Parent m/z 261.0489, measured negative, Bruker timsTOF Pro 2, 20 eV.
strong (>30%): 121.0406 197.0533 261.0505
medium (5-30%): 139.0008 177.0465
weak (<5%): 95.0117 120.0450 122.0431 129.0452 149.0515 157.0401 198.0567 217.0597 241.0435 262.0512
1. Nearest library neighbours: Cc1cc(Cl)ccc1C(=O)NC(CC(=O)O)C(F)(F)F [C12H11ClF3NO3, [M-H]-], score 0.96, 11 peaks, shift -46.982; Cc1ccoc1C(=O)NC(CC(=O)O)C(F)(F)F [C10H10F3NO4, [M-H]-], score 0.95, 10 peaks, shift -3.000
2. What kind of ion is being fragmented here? [M-H]-
3. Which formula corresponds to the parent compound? C10H9F3N2O3
4. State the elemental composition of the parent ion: C10H8F3N2O3-
5. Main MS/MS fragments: 197.0533 C9H7F2N2O-; 139.0008 C4H2F3O2-; 121.0406 C6H5N2O-
6. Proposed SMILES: O=C(O)CC(NC(=O)c1ccncc1)C(F)(F)F
